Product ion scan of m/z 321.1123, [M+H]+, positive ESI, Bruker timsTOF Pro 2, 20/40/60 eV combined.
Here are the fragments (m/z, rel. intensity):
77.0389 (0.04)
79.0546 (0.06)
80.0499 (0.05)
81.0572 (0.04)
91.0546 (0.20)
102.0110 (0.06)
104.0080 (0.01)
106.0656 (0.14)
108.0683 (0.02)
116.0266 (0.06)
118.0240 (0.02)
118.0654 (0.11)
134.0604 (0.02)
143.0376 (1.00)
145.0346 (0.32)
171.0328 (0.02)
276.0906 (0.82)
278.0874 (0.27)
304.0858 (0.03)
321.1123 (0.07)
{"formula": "C15H17ClN4O2", "smiles": "Cc1nn(CC(=O)NC(C(N)=O)c2ccccc2)c(C)c1Cl"}
